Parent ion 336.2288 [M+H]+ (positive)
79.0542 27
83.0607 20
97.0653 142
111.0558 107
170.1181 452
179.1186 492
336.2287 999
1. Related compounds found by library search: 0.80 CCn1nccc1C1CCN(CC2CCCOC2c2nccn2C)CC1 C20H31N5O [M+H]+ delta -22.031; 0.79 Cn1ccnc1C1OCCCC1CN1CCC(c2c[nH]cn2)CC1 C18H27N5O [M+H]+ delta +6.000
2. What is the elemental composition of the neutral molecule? C18H29N3O3
3. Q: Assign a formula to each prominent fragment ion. 179.1186 C10H15N2O+, 170.1181 C9H16NO2+, 111.0558 C5H7N2O+, 97.0653 C6H9O+
4. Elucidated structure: Cn1ccnc1C1OCCCC1CN1CCOC2(CCOCC2)C1
5. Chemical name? 4-{[(2R,3S)-2-(1-methyl-1H-imidazol-2-yl)oxan-3-yl]methyl}-1,9-dioxa-4-azaspiro[5.5]undecane
6. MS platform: Bruker timsTOF Pro 2
7. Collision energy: 20/40/60 eV combined
8. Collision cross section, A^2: 177.7
